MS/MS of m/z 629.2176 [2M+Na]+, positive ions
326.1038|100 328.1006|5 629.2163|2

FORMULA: C16H18ClN3O
INSTRUMENT: Bruker timsTOF Pro 2
COLLISION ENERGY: 20/40/60 eV combined
CCS: 247.3
